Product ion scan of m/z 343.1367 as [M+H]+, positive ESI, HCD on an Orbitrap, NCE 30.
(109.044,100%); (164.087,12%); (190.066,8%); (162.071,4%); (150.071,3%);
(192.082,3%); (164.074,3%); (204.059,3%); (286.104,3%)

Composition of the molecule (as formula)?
C18H16F2N4O
Which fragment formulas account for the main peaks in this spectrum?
109.044 C7H6F+
Output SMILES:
c1(C(=O)NCc2ccccc2F)nnn(-c2cc(F)ccc2C)c1C
Substance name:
N-(2-fluorobenzyl)-1-(5-fluoro-2-methylphenyl)-5-methyl-1H-1,2,3-triazole-4-carboxamide
